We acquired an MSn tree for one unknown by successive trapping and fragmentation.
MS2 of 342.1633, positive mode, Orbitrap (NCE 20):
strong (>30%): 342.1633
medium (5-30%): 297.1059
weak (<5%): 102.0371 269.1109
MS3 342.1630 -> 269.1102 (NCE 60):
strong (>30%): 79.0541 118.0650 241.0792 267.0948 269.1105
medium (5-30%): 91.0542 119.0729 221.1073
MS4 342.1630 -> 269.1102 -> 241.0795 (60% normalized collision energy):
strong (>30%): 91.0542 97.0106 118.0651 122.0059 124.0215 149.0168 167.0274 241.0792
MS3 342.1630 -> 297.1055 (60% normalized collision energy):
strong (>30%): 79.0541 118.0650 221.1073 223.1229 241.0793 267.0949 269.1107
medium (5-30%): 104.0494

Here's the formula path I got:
C19H24N3OS+ -(C3H7NO)-> C16H17N2S+ -(C2H4)-> C14H13N2S+
C19H24N3OS+ -(C2H7N)-> C17H17N2OS+
Which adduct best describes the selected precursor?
[M+H]+
Q: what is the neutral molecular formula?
C19H23N3OS
Structural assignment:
Cc1cccc(-c2nc3c(c(SCC(=O)N(C)C)n2)CCCC3)c1
